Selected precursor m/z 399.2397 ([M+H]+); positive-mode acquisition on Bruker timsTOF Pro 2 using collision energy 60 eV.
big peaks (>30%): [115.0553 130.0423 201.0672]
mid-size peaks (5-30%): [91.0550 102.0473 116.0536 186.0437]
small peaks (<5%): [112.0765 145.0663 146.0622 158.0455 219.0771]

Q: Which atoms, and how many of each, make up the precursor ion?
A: C22H31N4O3+
Q: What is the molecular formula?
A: C22H30N4O3
Q: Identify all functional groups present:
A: amide, methoxy, benzene ring, piperidine, pyrazole
Q: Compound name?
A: 1-[3-(2-methoxyphenyl)-1H-pyrazole-5-carbonyl]-N-(3-methylbutan-2-yl)piperidine-4-carboxamide
Q: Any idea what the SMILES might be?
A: COc1ccccc1-c1cc(C(=O)N2CCC(C(=O)NC(C)C(C)C)CC2)[nH]n1
